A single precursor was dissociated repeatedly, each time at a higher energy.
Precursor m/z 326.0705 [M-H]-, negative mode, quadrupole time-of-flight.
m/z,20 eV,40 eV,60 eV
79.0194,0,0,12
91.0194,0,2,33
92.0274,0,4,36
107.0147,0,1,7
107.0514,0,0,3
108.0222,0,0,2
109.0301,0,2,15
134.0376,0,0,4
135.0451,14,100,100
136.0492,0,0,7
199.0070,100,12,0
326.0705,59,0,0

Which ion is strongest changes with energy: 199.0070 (C8H7O4S-) at the low end, 135.0451 (C8H7O2-) at the high end.
Top-ranked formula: C14H17NO6S
2D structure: CC1CCC(C(=O)O)N1S(=O)(=O)c1cccc2c1OCCO2
